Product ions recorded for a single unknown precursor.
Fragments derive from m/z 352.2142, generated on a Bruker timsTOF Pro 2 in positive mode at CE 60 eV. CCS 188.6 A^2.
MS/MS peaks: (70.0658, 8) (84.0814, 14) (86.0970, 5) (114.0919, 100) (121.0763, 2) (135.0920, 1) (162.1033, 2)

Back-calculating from [M+H]+, 352.2142 - 1.0073 yields a neutral mass of 351.2069 Da.
Elemental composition C20H25N5O (+2.9 ppm, RDBE 11), picked from 23 formulas within 10 ppm.
Here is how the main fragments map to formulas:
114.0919 C6H12NO+, loss of C14H14N4
86.0970 C5H12N+, loss of C15H14N4O
84.0814 C5H10N+, loss of C15H16N4O
70.0658 C4H8N+, loss of C16H18N4O
Product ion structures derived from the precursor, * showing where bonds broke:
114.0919 *CCN1CCOCC1
The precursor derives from 3,5-dimethyl-N-[2-(morpholin-4-yl)ethyl]-2-phenylpyrazolo[1,5-a]pyrimidin-7-amine (C20H25N5O), SMILES Cc1cc(NCCN2CCOCC2)n2nc(-c3ccccc3)c(C)c2n1.
